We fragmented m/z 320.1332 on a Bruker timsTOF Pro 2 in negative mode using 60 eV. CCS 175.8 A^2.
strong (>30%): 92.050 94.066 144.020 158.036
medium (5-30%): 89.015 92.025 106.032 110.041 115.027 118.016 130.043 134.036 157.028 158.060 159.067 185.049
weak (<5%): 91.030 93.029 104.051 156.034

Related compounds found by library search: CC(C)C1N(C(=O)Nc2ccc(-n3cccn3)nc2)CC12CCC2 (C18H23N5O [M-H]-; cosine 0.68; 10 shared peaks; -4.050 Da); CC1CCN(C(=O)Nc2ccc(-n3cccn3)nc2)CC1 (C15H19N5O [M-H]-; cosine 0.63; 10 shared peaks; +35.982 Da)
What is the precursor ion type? [M-H]-
Neutral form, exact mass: 321.1401
Possible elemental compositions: C15H17F2N5O (+1.1 ppm), C10H20FN7O2S (+6.7 ppm), C14H25Cl2N3O (+9.4 ppm); 33 CHNOPSFCl formulas within 10 ppm
What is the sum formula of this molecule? C15H17F2N5O
What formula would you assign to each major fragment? 185.049 C9H5N4O-, 159.067 C8H7N4-, 106.032 C6H4NO-, 94.066 C6H8N-, 92.050 C6H6N-
Structure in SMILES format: CC1CN(C(=O)Nc2ccc(-n3cccn3)nc2)CCC1(F)F
Name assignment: 4,4-difluoro-3-methyl-N-[6-(1H-pyrazol-1-yl)pyridin-3-yl]piperidine-1-carboxamide
